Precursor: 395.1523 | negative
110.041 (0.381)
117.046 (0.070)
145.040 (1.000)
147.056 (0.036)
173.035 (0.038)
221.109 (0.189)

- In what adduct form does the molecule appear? [M-H]-
- Formula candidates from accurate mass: C21H21FN4O3 (-0.5 ppm), C10H26F2N6O6S (-1.7 ppm), C20H25FO7 (+2.9 ppm); 60 CHNOPSFCl formulas within 5 ppm
- Elemental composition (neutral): C21H21FN4O3
- SMILES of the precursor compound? O=C(Nc1cccc(F)c1)C1CCN(C(=O)Cn2c(=O)[nH]c3ccccc32)CC1
- Which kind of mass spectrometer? Orbitrap ID-X
- Collision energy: NCE 60%
